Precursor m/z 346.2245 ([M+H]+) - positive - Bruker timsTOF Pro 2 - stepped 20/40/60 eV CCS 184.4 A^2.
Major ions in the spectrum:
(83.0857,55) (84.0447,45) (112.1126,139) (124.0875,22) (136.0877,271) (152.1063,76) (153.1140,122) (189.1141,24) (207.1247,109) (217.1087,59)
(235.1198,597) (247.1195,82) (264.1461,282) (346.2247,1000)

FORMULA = C18H27N5O2
SMILES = CN(C)c1nccc(CNC(=O)C2CC(=O)N(C3CCCCC3)C2)n1
